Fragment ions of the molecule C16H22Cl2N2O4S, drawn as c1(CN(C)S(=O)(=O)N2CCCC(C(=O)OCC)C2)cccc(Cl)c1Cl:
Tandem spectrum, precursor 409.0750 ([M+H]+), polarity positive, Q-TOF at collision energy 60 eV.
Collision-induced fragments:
large (> 30 %): m/z 158.9769 164.0383
medium (5–30 %): m/z 84.0808 122.9999
small (≤ 5 %): m/z 89.0387
